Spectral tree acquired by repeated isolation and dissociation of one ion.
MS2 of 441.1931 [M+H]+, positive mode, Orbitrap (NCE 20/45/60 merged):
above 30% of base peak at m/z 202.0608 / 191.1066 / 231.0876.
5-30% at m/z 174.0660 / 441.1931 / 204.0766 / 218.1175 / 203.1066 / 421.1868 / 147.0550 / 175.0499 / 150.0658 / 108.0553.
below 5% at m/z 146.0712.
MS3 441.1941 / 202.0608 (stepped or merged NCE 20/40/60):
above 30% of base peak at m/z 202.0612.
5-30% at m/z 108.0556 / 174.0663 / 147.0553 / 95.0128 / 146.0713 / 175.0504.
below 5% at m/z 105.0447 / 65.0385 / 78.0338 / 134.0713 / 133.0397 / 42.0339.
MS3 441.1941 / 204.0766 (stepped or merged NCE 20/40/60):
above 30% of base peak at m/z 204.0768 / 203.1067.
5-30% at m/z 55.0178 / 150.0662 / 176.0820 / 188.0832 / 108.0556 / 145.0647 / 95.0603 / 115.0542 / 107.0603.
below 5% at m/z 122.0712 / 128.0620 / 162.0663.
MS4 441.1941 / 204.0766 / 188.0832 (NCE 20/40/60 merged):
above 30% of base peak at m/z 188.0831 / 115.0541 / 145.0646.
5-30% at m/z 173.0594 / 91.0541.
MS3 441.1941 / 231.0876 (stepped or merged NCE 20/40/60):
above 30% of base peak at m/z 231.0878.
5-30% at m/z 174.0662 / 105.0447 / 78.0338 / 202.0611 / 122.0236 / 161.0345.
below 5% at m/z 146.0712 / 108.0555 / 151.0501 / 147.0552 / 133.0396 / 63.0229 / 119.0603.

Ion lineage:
C23H26FN4O4+, minus C13H18FNO2 gives C10H8N3O2+
C23H26FN4O4+, minus C13H16FNO2 gives C10H10N3O2+, minus O gives C10H10N3O+
C23H26FN4O4+, minus C12H15FO2 gives C11H11N4O2+
Q: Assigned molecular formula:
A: C23H25FN4O4
Q: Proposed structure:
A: n1cc(-n2cc(C(=O)N3CCC(F)(c4cc(OC)cc(OC)c4)CC3)ccc2=O)cn1C
